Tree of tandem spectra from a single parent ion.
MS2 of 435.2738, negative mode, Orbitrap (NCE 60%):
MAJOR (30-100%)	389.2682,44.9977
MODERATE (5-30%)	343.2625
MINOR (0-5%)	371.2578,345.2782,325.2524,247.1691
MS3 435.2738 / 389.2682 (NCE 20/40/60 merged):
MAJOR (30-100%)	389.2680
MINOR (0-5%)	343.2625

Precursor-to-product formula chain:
C25H39O6-, minus CH2O2 gives C24H37O4-
Selected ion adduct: [M+HCOO]-. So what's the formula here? C24H38O4. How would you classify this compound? Lipids and lipid-like molecules > Steroids and steroid derivatives > Bile acids, alcohols and derivatives. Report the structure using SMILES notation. C1(C(C)CCC(=O)O)CCC2C3CCC4CC(O)CCC4(C)C3CC(=O)C12C. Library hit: 12-Ketolithocholic acid.
